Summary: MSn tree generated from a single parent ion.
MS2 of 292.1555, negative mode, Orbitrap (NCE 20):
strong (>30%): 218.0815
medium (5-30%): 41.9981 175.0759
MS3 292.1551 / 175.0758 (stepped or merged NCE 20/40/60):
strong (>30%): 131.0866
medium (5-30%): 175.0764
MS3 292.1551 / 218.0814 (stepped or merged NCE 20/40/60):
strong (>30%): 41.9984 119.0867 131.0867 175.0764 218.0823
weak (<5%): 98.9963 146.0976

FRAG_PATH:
C16H22NO4-, minus C5H11NO2 gives C11H11O2-
C16H22NO4-, minus C4H10O gives C12H12NO3-
1. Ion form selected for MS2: [M-H]-
2. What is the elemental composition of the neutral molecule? C16H23NO4
3. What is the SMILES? Cc1cc(C)cc(CC(NC(=O)OC(C)(C)C)C(=O)O)c1
4. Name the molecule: Boc-Phe(3,5-Me)-OH
